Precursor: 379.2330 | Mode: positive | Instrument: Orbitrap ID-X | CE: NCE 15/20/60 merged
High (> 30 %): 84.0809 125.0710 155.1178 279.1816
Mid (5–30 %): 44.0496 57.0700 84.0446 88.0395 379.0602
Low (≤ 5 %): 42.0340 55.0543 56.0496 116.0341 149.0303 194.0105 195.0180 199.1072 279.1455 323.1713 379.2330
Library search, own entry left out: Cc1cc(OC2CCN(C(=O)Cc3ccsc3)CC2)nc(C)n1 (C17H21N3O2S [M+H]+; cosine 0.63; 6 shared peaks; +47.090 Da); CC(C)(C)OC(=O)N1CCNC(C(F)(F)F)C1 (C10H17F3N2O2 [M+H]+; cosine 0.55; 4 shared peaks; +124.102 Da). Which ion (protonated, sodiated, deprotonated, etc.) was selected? [M+H]+. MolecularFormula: C19H30N4O4. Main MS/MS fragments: 279.1816 C14H23N4O2+; 155.1178 C8H15N2O+; 125.0710 C6H9N2O+; 88.0395 C3H6NO2+; 84.0809 C5H10N+; 84.0446 C4H6NO+; 57.0700 C4H9+; 44.0496 C2H6N+. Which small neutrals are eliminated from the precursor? C5H8O2 (a Boc group, as isobutene + CO2) to 279.1816. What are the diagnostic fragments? 84.0809 = tetrahydropyridinium (piperidine type), 57.0700 = butyl cation. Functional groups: amide, carbamate, piperidine, pyrimidine. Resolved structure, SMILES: Cc1cc(OC2CCN(C(=O)C(C)NC(=O)OC(C)(C)C)CC2)nc(C)n1.
